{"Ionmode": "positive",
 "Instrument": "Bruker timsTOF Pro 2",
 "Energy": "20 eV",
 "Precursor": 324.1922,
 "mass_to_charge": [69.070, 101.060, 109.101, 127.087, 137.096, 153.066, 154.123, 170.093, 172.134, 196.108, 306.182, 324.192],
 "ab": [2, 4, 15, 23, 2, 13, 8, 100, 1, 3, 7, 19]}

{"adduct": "[M+H]+", "formula": "C16H25N3O4", "smiles": "CC(C)c1cc(NC(=O)NC(C)C2CC(C(=O)O)C2(C)C)no1"}
